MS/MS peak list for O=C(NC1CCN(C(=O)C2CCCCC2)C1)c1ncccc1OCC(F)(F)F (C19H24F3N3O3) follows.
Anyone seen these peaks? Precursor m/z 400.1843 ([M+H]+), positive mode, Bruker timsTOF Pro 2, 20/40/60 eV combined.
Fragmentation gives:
{83.086, 9} (C6H11+), {176.033, 21} (C7H5F3NO+), {204.028, 15} (C8H5F3NO2+), {244.070, 5} (C10H9F3N3O+), {261.085, 2} (C11H12F3N2O2+), {273.086, 5} (C12H12F3N2O2+), {290.112, 100} (C12H15F3N3O2+), {400.185, 77} (C19H25F3N3O3+)
Ion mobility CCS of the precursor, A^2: 188.3
